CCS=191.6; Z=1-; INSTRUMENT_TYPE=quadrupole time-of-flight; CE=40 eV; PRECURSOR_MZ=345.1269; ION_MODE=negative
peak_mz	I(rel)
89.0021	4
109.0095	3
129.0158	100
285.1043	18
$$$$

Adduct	[M+CH3COO]-
Candidate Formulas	C13H16F2N2O3 (+0.5 ppm), C10H21Cl2FN4 (+1.1 ppm), C10H17F3N2O4 (-3.5 ppm); 33 CHNOPSFCl formulas within 10 ppm
Formula	C13H16F2N2O3
Name	3,6-difluoro-2-methoxy-N-[(morpholin-2-yl)methyl]benzamide
Smiles	COc1c(F)ccc(F)c1C(=O)NCC1CNCCO1
